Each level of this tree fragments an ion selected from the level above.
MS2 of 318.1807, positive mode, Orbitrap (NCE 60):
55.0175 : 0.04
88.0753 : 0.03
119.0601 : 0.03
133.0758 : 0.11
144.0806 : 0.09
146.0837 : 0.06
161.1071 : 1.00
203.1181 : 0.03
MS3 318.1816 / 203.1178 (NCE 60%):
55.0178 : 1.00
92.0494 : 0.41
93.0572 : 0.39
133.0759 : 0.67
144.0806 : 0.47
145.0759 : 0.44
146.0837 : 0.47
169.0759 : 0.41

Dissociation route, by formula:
C17H24N3O3+, minus C5H9NO2 gives C12H15N2O+
State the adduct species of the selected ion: [M+H]+
Write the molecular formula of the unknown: C17H23N3O3
Structure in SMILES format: N1c2ccccc2N(CCC(=O)N2CCOCC2)C(=O)C1(C)C
